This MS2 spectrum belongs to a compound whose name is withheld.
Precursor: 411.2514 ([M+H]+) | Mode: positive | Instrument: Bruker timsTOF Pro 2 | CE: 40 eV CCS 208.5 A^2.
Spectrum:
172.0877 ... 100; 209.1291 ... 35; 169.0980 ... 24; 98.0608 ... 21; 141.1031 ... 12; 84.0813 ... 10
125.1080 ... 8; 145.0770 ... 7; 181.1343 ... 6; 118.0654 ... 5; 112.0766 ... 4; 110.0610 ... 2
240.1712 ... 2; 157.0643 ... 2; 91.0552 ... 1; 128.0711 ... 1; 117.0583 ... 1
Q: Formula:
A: C22H30N6O2
Q: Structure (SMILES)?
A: CC(c1ccc(-n2cncn2)cc1)N(C)C(=O)C1CCCN(C(=O)N2CCCC2)C1
Q: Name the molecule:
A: N-methyl-1-(pyrrolidine-1-carbonyl)-N-{1-[4-(1H-1,2,4-triazol-1-yl)phenyl]ethyl}piperidine-3-carboxamide
